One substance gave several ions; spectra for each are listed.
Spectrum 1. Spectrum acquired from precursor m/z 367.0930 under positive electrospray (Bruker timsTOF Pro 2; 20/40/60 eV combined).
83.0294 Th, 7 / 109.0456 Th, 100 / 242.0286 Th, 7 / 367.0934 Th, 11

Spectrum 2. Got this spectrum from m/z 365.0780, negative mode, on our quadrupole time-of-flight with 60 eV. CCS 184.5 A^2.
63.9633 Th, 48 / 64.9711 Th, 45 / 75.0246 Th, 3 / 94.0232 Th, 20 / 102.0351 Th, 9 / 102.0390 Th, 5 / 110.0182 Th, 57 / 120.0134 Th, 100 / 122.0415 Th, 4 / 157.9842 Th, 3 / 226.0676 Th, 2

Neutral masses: 366.0857 from 367.0930 as [M+H]+; 366.0853 from 365.0780 as [M-H]-.
What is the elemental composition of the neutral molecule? C17H16F2N2O3S
Fragment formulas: from the [M+H]+ precursor, 242.0286 C10H9FNO3S+
Structure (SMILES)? S(=O)(=O)(c1cc(C(=O)NCc2ccc(F)cc2)ccc1F)N1CCC1
